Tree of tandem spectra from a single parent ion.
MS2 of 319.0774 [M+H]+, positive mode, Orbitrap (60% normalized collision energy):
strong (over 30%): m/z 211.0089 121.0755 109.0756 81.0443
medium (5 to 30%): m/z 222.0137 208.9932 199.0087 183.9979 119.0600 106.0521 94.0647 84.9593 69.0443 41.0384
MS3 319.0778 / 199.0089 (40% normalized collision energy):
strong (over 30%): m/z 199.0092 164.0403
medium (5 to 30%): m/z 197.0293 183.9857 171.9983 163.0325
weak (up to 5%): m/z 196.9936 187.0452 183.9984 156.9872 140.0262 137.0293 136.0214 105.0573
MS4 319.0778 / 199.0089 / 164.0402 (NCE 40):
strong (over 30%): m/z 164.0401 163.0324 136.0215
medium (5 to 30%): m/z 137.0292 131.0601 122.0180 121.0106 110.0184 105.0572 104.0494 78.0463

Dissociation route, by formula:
C15H16ClN4S+, minus C7H8N2 gives C8H8ClN2S+, minus Cl gives C8H8N2S+
1. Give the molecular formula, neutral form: C15H15ClN4S
2. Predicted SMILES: Cc1ccc(Cl)c2sc(N3CC(Cn4ccnc4)C3)nc12
3. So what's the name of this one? 7-chloro-2-{3-[(1H-imidazol-1-yl)methyl]azetidin-1-yl}-4-methyl-1,3-benzothiazole
